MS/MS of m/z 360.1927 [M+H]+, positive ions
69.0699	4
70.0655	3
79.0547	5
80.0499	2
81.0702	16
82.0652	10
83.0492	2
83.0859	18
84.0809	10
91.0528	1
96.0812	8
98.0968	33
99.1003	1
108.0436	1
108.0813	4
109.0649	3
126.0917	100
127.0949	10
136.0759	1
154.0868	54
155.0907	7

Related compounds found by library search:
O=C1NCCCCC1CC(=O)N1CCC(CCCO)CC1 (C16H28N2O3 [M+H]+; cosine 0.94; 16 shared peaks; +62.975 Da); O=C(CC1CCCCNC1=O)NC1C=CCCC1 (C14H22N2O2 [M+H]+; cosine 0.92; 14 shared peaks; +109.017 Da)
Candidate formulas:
C12H31ClN5O3P (+0.3 ppm), C12H25N9O2S (+0.6 ppm), C19H25N3O4 (+2.6 ppm), C17H30FN3S2 (-3.0 ppm), C19H25F4NO (-5.0 ppm); 48 CHNOPSFCl formulas within 10 ppm
Assigned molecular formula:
C19H25N3O4
Fragmentation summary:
126.0917 C7H12NO+; 98.0968 C6H12N+; 96.0812 C6H10N+; 84.0809 C5H10N+; 83.0859 C6H11+; 82.0652 C5H8N+; 81.0702 C6H9+; 79.0547 C6H7+
What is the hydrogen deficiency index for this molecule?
9
SMILES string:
COc1cc(-c2noc(CC3CCCCNC3=O)n2)ccc1OC(C)C
Instrument:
Bruker timsTOF Pro 2
CE:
60 eV
Collision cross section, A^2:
194.0
